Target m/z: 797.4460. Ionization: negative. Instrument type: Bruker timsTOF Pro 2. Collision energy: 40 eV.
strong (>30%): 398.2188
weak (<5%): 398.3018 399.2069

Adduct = [2M-H]-
Neutral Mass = 399.2270
Formula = C21H29N5O3
Fragments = 398.2188 C21H28N5O3-
